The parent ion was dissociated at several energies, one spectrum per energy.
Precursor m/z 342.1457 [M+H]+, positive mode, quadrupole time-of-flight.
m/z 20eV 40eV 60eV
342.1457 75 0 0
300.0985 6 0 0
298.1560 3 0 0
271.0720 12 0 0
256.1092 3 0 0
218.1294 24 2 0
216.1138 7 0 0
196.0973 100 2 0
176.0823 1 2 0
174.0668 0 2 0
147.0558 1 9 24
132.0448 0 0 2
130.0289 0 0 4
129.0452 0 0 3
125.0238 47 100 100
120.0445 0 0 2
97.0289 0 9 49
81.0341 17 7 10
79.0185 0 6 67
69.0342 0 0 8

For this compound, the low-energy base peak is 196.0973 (C10H14NO3+) and the high-energy base peak is 125.0238 (C6H5O3+).
{"fragments": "218.1294 C12H16N3O+; 196.0973 C10H14NO3+; 147.0558 C8H7N2O+; 125.0238 C6H5O3+; 97.0289 C5H5O2+; 81.0341 C5H5O+; 79.0185 C5H3O+", "formula": "C18H19N3O4", "smiles": "CC(C)N(Cc1nc2ccccc2c(=O)[nH]1)Cc1ccc(C(=O)O)o1"}
